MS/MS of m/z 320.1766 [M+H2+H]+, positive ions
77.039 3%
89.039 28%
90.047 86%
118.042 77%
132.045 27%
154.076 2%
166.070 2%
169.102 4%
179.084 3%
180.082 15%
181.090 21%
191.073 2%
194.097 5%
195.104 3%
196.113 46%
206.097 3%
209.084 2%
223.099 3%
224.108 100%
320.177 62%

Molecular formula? C17H20FN3O2. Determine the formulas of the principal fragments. 224.108 C12H15FNO2+; 196.113 C11H15FNO+; 89.039 C7H5+. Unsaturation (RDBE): 9. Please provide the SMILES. COc1ccc(C(=O)N2CCCCC2Cn2cccn2)c(F)c1. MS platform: Bruker timsTOF Pro 2. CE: stepped 20/40/60 eV. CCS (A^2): 190.6.
